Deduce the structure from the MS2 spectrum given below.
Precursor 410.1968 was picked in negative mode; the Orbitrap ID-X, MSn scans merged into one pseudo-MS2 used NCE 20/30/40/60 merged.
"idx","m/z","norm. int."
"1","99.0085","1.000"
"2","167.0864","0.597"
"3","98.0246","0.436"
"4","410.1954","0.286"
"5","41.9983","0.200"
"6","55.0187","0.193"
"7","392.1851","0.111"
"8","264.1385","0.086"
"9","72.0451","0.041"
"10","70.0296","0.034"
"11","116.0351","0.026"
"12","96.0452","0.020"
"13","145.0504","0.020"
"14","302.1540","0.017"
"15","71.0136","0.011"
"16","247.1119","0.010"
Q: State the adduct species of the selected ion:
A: [M-H]-
Q: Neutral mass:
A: 411.2046
Q: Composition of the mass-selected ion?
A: C24H28NO5-
Q: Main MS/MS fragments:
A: 167.0864 C13H11-; 99.0085 C4H3O3-; 98.0246 C4H4NO2-; 55.0187 C3H3O-; 41.9983 CNO-
Q: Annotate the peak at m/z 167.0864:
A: C13H11-
Q: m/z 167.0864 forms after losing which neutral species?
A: C11H17NO5
Q: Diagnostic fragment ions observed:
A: 41.9983 = cyanate
Q: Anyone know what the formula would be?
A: C24H29NO5
Q: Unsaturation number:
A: 11
Q: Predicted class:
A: Benzene and substituted derivatives / Biphenyls and derivatives
Q: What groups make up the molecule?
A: carboxylic acid; ester; amide; benzene ring
Q: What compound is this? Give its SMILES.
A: CCOC(=O)C(C)CC(Cc1ccc(-c2ccccc2)cc1)NC(=O)CCC(=O)O
Q: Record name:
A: Sacubitril
